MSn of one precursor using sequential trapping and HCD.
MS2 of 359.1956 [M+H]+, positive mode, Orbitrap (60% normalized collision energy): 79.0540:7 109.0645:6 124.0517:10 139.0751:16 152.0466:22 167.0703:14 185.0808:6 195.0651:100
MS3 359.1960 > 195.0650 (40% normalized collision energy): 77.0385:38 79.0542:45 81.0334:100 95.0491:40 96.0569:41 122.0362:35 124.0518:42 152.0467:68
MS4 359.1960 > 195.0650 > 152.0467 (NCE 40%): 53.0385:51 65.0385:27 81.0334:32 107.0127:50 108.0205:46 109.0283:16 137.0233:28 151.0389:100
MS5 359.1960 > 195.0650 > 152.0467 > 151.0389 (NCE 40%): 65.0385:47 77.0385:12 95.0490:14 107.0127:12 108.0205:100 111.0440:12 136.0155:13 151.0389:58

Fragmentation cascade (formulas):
C20H27N2O4+ -(C10H16N2)-> C10H11O4+ -(C2H3O)-> C8H8O3+ -(H)-> C8H7O3+
Formula: C20H26N2O4
Smiles: COc1cc(C(=O)NCC(c2ccccc2)N(C)C)cc(OC)c1OC
